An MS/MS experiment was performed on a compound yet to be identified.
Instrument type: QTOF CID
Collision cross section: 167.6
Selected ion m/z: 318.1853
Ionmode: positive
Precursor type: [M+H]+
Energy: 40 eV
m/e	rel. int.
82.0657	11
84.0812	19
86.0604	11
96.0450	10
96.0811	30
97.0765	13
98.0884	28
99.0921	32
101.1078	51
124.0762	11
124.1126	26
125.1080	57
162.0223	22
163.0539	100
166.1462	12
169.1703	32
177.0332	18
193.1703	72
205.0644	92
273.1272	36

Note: [M+H]+ assumed; M = 318.1853 - 1.0073 = 317.1780 Da.
formula_candidates=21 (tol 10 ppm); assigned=C14H27N3O3S; error=+2.2 ppm; rdbe=3
The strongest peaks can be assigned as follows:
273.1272 C12H21N2O3S+, loss of dimethylamine or ethylamine (C2H7N)
205.0644 C7H13N2O3S+, loss of C7H15N
193.1703 C12H21N2+, loss of C2H7NO3S
169.1703 C10H21N2+, loss of C4H7NO3S
125.1080 C7H13N2+, loss of C7H15NO3S
101.1078 C5H13N2+, loss of C9H15NO3S
99.0921 C5H11N2+, loss of C9H17NO3S
The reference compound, CN(C)S(=O)(=O)CC(=O)N1CCCN(C2CCCC2)CC1, has the formula C14H27N3O3S.
